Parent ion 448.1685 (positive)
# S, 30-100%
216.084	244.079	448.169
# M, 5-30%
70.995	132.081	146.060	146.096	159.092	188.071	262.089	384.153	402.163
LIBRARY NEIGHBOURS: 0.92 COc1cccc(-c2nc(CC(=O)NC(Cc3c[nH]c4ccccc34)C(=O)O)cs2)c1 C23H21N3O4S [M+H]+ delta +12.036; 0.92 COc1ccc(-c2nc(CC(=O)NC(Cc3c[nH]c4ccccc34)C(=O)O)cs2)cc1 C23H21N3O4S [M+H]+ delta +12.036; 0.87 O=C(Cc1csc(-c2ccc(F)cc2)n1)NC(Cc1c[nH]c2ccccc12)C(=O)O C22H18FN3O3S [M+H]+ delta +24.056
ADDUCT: [M+H]+
FORMULA: C25H25N3O3S
FRAGMENTS: 244.079 C14H14NOS+; 216.084 C13H14NS+; 159.092 C10H11N2+
SMILES: CC(C)c1ccc(-c2nc(CC(=O)NC(Cc3c[nH]c4ccccc34)C(=O)O)cs2)cc1
INSTRUMENT: Orbitrap ID-X
COLLISION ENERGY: NCE 20/30/60 merged
